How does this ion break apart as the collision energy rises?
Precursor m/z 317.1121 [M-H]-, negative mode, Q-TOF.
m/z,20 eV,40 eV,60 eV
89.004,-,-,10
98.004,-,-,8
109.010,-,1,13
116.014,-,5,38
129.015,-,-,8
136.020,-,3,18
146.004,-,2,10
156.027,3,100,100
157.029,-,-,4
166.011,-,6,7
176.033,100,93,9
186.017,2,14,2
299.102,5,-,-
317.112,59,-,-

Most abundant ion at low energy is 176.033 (C7H5F3NO-); at high energy it is 156.027 (C7H4F2NO-).
Fragments: 186.017 C8H3F3NO-; 176.033 C7H5F3NO-; 156.027 C7H4F2NO-; 136.020 C7H3FNO-; 116.014 C7H2NO-
Formula: C14H17F3N2O3
Smiles: CC(C)(C)C(=O)NCC(=O)Nc1cc(C(F)(F)F)ccc1O
